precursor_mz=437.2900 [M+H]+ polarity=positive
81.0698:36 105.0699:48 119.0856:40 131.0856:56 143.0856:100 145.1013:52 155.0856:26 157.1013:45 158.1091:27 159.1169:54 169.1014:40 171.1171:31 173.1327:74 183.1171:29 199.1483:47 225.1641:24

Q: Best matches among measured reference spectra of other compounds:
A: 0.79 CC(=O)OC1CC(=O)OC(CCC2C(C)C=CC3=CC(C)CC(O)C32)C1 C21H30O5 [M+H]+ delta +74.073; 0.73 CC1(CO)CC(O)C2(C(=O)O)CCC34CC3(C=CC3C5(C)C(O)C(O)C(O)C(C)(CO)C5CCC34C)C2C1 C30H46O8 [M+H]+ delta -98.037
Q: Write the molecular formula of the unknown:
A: C25H40O6
Q: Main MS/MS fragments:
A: 173.1327 C13H17+; 159.1169 C12H15+; 145.1013 C11H13+; 143.0856 C11H11+; 131.0856 C10H11+
Q: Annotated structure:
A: CCC(C)(C)C(=O)OC1CC(C)C=C2C=CC(C)C(CCC(O)CC(O)CC(=O)O)C21
Q: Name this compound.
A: Simvastatin acid
Q: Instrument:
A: Orbitrap ID-X
Q: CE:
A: NCE 60
